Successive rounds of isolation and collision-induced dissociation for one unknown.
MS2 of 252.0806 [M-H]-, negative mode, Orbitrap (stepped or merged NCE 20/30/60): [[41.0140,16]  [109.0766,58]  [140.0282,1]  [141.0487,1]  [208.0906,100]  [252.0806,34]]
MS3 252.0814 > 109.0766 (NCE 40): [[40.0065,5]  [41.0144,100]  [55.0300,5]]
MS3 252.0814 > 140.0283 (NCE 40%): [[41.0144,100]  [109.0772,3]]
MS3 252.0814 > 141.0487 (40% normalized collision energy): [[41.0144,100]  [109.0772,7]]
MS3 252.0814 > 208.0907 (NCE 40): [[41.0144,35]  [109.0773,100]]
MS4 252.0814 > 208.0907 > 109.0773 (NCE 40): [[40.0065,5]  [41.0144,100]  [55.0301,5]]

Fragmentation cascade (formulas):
C11H14N3O2S- -(C6H8O2)-> C5H6N3S-
C11H14N3O2S- -(CO2)-> C10H14N3S-
Formula: C11H15N3O2S
Smiles: O=C(O)C1CCCN(c2nc(C3CC3)ns2)C1
